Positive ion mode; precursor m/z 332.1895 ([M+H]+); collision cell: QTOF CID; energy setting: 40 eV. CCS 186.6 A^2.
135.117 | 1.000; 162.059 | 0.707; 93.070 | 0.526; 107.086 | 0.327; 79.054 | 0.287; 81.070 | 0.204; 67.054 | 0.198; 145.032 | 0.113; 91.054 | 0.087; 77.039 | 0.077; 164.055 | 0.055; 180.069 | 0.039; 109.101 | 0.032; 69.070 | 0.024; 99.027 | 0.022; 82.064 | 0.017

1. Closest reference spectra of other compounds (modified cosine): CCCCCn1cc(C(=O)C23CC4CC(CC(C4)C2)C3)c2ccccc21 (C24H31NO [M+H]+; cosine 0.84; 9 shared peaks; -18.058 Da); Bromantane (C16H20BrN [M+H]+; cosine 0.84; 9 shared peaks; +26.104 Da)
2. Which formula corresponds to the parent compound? C16H29NO4S
3. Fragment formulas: 162.059 C6H12NO2S+, 135.117 C10H15+, 93.070 C7H9+
4. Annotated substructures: amide; sulfone; alcohol
5. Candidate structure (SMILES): O=C(CCCC1CCCCC1)NCC1(O)CCS(=O)(=O)CC1
